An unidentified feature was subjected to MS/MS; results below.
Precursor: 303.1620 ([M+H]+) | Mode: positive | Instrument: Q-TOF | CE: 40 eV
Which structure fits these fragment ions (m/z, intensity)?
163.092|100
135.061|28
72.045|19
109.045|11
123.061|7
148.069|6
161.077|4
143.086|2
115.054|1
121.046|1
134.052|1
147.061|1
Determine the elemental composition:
C16H19FN4O
Which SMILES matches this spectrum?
CC1CCc2c(F)cccc2C1NC(=O)CCn1cncn1
